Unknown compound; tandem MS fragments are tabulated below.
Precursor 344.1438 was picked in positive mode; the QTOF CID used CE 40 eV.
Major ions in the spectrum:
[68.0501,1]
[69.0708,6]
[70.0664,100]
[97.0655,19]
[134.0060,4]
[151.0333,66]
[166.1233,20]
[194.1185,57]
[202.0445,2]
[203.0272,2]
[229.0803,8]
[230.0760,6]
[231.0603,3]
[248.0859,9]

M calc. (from [M+H]+): 344.1438 - 1.0073 = 343.1365 Da
57 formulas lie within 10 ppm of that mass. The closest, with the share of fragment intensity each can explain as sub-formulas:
C18H21N3O2S +3.1 ppm, 100%
C10H17N9O5 +3.7 ppm, 100%
C16H23FNO4P +4.8 ppm, 99%
C15H19F2N3O4 +6.3 ppm, 100%
C10H17N9O5 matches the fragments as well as C18H21N3O2S; still, the formula is C18H21N3O2S (+3.1 ppm, RDBE 10).
Product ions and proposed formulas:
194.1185 C11H16NO2+, loss of C7H6N2S
166.1233 C10H16NO+, loss of C8H6N2OS
151.0333 C7H7N2S+, loss of C11H15NO2
97.0655 C6H9O+, loss of C12H13N3OS
70.0664 C4H8N+, loss of C14H14N2O2S; pyrrolinium (proline/pyrrolidine immonium)
Fragment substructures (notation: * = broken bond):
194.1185 *C(=O)C1CCCN1C(=O)C1CCCC1
166.1233 *C1CCCN1C(=O)C1CCCC1
151.0333 *Nc1nccc2sccc12
97.0655 *C(=O)C1CCCC1
Pretty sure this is 1-cyclopentanecarbonyl-N-{thieno[3,2-c]pyridin-4-yl}pyrrolidine-2-carboxamide, C18H21N3O2S, SMILES O=C(Nc1nccc2sccc12)C1CCCN1C(=O)C1CCCC1.
